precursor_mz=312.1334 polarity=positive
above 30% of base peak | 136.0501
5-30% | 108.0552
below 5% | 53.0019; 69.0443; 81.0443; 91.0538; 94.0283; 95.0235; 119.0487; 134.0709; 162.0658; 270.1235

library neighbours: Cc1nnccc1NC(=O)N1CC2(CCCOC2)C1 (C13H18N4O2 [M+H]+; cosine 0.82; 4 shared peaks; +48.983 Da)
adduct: [M+H]+
formula: C17H17N3O3
fragments: 270.1235 C15H16N3O2+; 136.0501 C6H6N3O+; 108.0552 C5H6N3+
neutral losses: C2H2O (ketene) to 270.1235
smiles: c1cc(C2CC(=O)c3cnc(NC(C)=O)nc3C2)ccc1OC
name: N-[7-(4-methoxyphenyl)-5-oxo-7,8-dihydro-6H-quinazolin-2-yl]acetamide
instrument: Orbitrap ID-X
collision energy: NCE 60%
